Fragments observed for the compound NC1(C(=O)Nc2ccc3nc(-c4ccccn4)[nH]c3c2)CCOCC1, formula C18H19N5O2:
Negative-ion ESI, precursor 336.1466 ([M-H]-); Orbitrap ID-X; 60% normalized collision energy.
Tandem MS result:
strong (>30%): 209.0830 [C12H9N4-] 208.0753 [C12H8N4-]
medium (5-30%): 235.0617 [C13H7N4O-]
